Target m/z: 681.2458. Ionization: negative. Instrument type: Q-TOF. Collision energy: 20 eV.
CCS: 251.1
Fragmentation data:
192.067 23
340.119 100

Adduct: [2M-H]-. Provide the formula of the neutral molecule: C19H19NO5. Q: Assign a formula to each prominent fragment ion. 340.119 C19H18NO5-, 192.067 C10H10NO3-. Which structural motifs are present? carboxylic acid; amide; benzene ring. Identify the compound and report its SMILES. C(=O)(NCC(C(=O)O)c1ccccc1)c1ccc2c(c1)OCCCO2.
